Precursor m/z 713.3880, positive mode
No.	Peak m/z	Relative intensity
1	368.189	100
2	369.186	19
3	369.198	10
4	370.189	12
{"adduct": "[2M+Na]+", "neutral_mass": "345.1987", "formula": "C18H27N5S", "instrument": "Bruker timsTOF Pro 2", "collision_energy": "40 eV", "ccs": "286.1"}
